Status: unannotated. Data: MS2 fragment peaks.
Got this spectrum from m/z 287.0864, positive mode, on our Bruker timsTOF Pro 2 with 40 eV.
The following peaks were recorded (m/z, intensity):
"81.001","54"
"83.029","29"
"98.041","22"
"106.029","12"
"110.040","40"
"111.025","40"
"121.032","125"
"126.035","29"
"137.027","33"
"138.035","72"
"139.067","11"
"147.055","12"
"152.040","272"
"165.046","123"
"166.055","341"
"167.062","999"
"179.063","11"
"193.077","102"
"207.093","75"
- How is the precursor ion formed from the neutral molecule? [M+H]+
- How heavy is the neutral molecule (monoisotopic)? 286.0787
- What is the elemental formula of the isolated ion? C12H16FN2O3S+
- Note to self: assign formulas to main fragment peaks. 207.093 C11H12FN2O+, 193.077 C10H10FN2O+, 167.062 C8H8FN2O+, 165.046 C8H6FN2O+, 121.032 C4H9O2S+
- Identify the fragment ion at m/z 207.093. C11H12FN2O+
- m/z 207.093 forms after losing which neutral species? CH4O2S
- Molecular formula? C12H15FN2O3S
- Rings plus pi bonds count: 6
- Predicted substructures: aniline nitrogen, benzene ring, aryl fluoride
- Best-matching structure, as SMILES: CC(CS(C)(=O)=O)N(C)c1nc2c(F)cccc2o1
